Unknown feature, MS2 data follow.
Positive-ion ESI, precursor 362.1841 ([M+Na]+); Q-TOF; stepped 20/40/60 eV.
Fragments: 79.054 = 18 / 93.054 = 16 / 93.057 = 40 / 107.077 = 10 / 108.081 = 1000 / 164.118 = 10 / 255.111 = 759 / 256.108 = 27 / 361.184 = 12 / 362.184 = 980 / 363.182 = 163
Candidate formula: C20H25N3O2. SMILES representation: Cc1ccc(CN2C(=O)CCC2C(=O)NCc2ccc(C)n2C)cc1.
